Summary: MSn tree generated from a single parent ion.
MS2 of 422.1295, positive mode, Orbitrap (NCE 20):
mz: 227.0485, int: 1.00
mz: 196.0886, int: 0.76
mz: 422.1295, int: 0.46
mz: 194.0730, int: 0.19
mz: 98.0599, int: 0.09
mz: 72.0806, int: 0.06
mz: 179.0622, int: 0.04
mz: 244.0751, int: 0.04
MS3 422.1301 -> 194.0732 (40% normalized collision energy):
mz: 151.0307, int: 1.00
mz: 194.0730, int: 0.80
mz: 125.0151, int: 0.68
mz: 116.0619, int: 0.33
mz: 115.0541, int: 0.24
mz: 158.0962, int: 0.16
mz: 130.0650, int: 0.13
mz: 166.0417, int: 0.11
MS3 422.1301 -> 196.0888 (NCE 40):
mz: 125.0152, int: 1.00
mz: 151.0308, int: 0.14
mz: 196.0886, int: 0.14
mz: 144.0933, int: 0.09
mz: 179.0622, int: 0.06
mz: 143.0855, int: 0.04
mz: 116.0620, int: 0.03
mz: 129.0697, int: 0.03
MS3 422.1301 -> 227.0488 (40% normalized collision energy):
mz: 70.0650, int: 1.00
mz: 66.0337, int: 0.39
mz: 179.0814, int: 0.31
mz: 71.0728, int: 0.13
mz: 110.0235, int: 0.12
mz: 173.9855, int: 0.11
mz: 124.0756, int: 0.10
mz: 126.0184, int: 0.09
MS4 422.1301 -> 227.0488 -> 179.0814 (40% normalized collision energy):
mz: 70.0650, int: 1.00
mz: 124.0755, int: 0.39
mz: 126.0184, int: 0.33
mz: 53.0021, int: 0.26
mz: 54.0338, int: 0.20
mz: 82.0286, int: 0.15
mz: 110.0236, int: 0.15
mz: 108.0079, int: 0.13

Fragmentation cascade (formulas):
C20H25ClN3O3S+ -(C9H12N2O3S)-> C11H13ClN+
C20H25ClN3O3S+ -(C9H10N2O3S)-> C11H15ClN+
C20H25ClN3O3S+ -(C11H14ClN)-> C9H11N2O3S+ -(OS)-> C9H11N2O2+
Which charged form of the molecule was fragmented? [M+H]+. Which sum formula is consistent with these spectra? C20H24ClN3O3S. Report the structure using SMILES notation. c1cccc(Cl)c1CC1CCCN1S(=O)(=O)c1c[nH]c(C(=O)N2CCCC2)c1.
